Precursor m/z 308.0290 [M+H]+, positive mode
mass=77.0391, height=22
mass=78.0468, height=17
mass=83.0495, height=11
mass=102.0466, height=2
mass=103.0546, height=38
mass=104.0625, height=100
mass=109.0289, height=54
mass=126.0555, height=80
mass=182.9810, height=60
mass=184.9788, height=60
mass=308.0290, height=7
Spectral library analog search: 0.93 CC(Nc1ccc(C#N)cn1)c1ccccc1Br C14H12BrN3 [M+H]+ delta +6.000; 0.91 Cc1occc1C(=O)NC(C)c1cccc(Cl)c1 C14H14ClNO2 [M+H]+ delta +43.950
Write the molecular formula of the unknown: C14H14BrNO2
Composition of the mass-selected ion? C14H15BrNO2+
Indicative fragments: 77.0391 = phenyl
Structure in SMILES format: Cc1occc1C(=O)NC(C)c1ccccc1Br
Which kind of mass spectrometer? Bruker timsTOF Pro 2
CE: stepped 20/40/60 eV
CCS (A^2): 157.8
